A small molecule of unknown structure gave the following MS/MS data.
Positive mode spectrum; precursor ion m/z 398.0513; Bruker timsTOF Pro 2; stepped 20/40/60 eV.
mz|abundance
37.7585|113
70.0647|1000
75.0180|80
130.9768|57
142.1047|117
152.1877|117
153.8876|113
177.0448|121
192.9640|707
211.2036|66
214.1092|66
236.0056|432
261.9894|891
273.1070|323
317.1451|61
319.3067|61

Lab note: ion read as [M+H]+, so M = 398.0513 - 1.0073 = 397.0440 Da.
Allowing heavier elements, C19H16BrN3O2 fits at +3.6 ppm (RDBE 13).
Given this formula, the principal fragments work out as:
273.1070 C18H13N2O+, loss of CH4BrNO
261.9894 C12H9BrNO+, loss of C7H8N2O
Best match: Cn1c(C(=O)Nc2ccccc2C(N)=O)ccc1-c1ccccc1Br [C19H16BrN3O2]
